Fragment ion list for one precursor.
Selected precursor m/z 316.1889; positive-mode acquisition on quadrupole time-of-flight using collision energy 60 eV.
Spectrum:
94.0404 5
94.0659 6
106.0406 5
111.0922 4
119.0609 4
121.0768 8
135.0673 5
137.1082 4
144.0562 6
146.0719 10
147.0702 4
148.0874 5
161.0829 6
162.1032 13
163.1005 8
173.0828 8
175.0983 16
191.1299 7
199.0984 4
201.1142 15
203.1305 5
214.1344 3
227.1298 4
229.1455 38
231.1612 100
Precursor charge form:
[M+H]+
Which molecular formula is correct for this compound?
C15H21N7O
Structure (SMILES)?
OC1CN(c2ccnc(N3CCCCC3)n2)CC1n1ccnn1
